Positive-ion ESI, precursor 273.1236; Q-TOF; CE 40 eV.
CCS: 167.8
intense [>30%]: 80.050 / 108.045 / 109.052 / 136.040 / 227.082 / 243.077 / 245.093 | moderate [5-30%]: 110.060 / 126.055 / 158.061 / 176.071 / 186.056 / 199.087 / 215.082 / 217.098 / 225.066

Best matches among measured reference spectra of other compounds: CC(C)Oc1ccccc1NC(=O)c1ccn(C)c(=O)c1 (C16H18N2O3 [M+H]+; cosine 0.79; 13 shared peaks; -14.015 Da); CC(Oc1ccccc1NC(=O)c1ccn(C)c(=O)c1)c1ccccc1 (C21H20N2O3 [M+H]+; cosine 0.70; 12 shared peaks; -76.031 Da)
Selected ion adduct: [M+H]+
Monoisotopic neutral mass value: 272.1161
Formula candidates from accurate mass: C7H18ClFN6O2 (-0.2 ppm), C15H16N2O3 (+0.8 ppm), C8H13FN8O2 (+6.5 ppm), C15H19ClF2 (+7.3 ppm), C10H22FO5P (-9.4 ppm); 28 CHNOPSFCl formulas within 10 ppm
Neutral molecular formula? C15H16N2O3
Precursor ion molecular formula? C15H17N2O3+
Annotate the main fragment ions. 243.077 C13H11N2O3+; 136.040 C7H6NO2+; 109.052 C6H7NO+; 108.045 C6H6NO+; 80.050 C5H6N+
In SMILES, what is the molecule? CCOc1cccc(NC(=O)c2ccn(C)c(=O)c2)c1
